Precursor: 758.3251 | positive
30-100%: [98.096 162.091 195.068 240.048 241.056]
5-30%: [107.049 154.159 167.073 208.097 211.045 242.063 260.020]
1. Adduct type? [M+NH4]+
2. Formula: C37H48N4O8S2
3. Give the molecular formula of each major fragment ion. 260.020 C13H10NOS2+, 242.063 C14H12NOS+, 240.048 C14H10NOS+, 208.097 C11H14NO3+, 162.091 C10H12NO+, 154.159 C10H20N+, 107.049 C7H7O+, 98.096 C6H12N+
4. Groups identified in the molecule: carboxylic acid; amide; phenol; aniline nitrogen; sulfonamide; thioether; benzene ring
5. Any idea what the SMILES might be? CCCCC1(CCCC)CN(c2ccccc2)c2cc(SC)c(OCC(=O)NC(C(=O)NC(CC)C(=O)O)c3ccc(O)cc3)cc2S(=O)(=O)N1
6. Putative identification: Odevixibat
7. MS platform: Orbitrap ID-X
8. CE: NCE 60%
